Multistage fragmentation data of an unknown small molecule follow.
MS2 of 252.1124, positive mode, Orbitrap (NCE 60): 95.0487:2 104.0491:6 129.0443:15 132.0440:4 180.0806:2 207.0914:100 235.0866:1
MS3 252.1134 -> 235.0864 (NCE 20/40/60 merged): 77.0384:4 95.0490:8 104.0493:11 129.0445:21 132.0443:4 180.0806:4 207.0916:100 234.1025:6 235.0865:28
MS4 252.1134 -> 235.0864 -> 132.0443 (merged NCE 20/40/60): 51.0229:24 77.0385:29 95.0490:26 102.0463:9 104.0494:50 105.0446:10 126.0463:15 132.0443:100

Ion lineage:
C15H14N3O+ -(H3N)-> C15H11N2O+ -(C7H5N)-> C8H6NO+
Determine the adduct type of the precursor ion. [M+H]+
So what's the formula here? C15H13N3O
In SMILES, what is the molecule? NC1N=C(c2ccccc2)c2ccccc2NC1=O
